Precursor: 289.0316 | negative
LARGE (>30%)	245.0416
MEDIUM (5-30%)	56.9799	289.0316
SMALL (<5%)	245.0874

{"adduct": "[M-H]-", "formula": "C10H14N2O4S2", "groups": "carboxylic acid, sulfonamide, piperidine, thiazole", "smiles": "CS(=O)(=O)N1CCC(c2ncc(C(=O)O)s2)CC1", "instrument": "Orbitrap ID-X", "collision_energy": "NCE 15"}
